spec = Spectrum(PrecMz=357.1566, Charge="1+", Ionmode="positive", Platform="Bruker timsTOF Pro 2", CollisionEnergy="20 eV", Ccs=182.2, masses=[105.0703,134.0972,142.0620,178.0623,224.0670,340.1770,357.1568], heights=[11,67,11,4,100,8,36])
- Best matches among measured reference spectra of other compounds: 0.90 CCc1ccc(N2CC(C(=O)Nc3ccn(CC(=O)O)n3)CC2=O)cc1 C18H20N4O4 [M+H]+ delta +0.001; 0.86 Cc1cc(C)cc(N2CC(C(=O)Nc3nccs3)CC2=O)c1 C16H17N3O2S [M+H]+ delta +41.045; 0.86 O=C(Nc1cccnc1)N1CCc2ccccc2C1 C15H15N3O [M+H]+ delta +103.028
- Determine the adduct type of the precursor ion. [M+H]+
- Possible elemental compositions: C11H17F5N8 (-0.9 ppm), C18H20N4O4 (+2.4 ppm), C14H22FN6O2P (-9.2 ppm); 68 CHNOPSFCl formulas within 10 ppm
- What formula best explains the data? C18H20N4O4
- Ring/double-bond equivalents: 11
- Candidate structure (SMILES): O=C(O)Cn1ccc(NC(=O)C2CC(=O)N(CCc3ccccc3)C2)n1
- Identify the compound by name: 2-{3-[5-oxo-1-(2-phenylethyl)pyrrolidine-3-amido]-1H-pyrazol-1-yl}acetic acid
